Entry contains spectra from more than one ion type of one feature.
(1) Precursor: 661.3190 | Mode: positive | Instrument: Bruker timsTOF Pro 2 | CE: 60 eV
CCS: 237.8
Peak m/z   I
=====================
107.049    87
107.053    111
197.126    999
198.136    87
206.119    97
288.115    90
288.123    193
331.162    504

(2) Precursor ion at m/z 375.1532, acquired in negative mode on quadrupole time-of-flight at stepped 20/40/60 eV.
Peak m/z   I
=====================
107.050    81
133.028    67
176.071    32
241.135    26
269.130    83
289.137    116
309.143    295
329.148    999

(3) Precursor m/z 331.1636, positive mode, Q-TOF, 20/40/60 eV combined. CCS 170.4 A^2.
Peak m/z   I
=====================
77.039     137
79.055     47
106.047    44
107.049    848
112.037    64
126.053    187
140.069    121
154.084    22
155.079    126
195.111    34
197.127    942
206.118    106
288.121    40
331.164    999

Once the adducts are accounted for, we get 330.1559 from 661.3190 as [2M+H]+; 330.1550 from 375.1532 as [M+HCOO]-; 330.1563 from 331.1636 as [M+H]+.
Provide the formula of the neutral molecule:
C16H21F3N2O2
What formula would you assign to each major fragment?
from the [M+H]+ precursor, 197.127 C8H16F3N2+; 155.079 C5H10F3N2+; 126.053 C4H7F3N+; 107.049 C7H7O+; 77.039 C6H5+
SMILES:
FC(F)(F)CN1CCN(C(=O)Cc2cccc(O)c2)CC(C)C1
